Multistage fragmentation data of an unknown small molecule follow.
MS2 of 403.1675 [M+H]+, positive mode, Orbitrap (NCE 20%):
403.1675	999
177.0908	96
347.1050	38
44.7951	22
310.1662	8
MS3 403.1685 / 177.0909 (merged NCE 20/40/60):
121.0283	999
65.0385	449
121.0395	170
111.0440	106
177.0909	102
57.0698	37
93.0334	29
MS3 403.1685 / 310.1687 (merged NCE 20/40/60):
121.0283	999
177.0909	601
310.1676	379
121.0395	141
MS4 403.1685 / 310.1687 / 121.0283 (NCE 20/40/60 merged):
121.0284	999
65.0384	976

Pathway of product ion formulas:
C21H27N2O4S+, minus C10H14N2O2S gives C11H13O2+
C21H27N2O4S+, minus C2H5O2S gives C19H22N2O2+, minus C12H17N2 gives C7H5O2+
FORMULA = C21H26N2O4S
SMILES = CCCCOc1ccc(C(=O)Nc2ccc(N3CCCCS3(=O)=O)cc2)cc1
